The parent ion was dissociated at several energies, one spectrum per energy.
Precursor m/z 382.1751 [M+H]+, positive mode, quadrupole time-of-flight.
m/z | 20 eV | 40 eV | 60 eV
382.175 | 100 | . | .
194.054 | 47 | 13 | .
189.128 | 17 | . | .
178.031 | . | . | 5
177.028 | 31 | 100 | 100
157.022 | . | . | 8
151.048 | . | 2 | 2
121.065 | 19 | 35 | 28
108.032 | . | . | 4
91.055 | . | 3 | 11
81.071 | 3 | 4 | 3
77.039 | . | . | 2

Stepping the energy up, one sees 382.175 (C19H23F3N3O2+) lose its lead to 177.028 (C6H4F3N2O+).
Fragments	194.054 C6H7F3N3O+, 177.028 C6H4F3N2O+, 121.065 C8H9O+, 91.055 C7H7+
Formula	C19H22F3N3O2
Smiles	COc1cccc(C2(CNC(=O)c3cnn(CC(F)(F)F)c3)CCCC2)c1
